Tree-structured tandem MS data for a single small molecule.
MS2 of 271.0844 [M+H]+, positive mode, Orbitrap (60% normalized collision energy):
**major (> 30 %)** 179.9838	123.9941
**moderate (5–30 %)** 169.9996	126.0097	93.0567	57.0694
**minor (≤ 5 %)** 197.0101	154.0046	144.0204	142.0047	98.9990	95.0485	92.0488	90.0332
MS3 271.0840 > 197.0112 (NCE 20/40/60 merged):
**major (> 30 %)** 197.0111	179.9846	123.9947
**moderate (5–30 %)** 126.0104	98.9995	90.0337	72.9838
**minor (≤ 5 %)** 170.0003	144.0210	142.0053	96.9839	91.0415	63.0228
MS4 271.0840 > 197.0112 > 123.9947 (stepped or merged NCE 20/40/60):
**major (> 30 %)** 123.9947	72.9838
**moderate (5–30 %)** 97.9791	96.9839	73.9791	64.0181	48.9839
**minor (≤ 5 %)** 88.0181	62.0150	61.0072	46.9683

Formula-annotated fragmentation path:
C12H16ClN2O3+ -(C4H10O)-> C8H6ClN2O2+ -(C2H3NO2)-> C6H3ClN+
{"formula": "C12H15ClN2O3", "smiles": "CC(C)(C)NC(=O)Nc1ccc(Cl)c(C(=O)O)c1"}
